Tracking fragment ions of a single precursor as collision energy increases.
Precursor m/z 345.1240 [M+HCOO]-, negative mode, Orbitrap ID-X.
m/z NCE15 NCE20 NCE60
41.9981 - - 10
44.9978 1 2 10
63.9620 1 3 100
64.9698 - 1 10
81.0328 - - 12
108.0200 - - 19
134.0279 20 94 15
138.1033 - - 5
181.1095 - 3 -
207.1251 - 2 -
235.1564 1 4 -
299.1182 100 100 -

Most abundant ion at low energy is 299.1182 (C12H19N4O3S-); at high energy it is 63.9620 (O2S-).
1. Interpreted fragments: 299.1182 C12H19N4O3S-; 134.0279 C4H8NO2S-; 108.0200 C4H2N3O-; 81.0328 C3H3N3-; 64.9698 HO2S-; 63.9620 O2S-
2. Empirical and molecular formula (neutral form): C12H20N4O3S
3. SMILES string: CC(C)(C)n1cc(NC(=O)N2CCS(=O)(=O)CC2)cn1
